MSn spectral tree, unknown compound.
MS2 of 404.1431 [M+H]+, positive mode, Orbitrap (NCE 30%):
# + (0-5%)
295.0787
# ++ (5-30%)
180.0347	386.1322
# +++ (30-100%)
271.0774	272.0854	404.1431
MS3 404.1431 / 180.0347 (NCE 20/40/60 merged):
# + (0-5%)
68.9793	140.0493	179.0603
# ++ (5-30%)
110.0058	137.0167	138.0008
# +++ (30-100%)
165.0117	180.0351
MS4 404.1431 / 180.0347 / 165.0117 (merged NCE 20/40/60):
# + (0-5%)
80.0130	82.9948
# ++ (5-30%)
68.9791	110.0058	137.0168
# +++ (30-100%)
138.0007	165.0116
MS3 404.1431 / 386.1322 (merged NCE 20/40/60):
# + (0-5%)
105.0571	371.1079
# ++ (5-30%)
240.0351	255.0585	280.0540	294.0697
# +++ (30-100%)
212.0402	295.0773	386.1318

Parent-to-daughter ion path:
C23H22N3O2S+, minus C15H14NO gives C8H8N2OS+, minus CH3 gives C7H5N2OS+
C23H22N3O2S+, minus H2O gives C23H20N3OS+
Chemical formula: C23H21N3O2S. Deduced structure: COc1ccc2nc(N(Cc3ccncc3)C(=O)CCc3ccccc3)sc2c1.
